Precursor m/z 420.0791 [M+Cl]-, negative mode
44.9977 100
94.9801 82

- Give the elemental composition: C19H19N3O4S
- Annotated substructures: amide, sulfonamide, benzene ring, pyridine, furan
- Proposed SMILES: N(Cc1ccnc(-c2ccco2)c1)C(=O)c1ccc(S(=O)(=O)N(C)C)cc1
- What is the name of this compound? 4-(dimethylsulfamoyl)-N-{[2-(furan-2-yl)pyridin-4-yl]methyl}benzamide
- MS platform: Orbitrap ID-X
- CE: 60% (normalized)
